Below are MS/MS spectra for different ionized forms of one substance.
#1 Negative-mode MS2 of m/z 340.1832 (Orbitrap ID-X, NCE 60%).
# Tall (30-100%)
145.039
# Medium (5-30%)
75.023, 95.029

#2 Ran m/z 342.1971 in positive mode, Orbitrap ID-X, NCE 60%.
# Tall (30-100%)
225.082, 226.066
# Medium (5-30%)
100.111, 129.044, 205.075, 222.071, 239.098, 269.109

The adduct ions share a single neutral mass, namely 341.1905 from 340.1832 as [M-H]-; 341.1898 from 342.1971 as [M+H]+.
1. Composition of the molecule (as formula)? C20H24FN3O
2. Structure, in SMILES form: CCN(CC)CCN1C(=O)c2ccccc2NC1c1cccc(F)c1
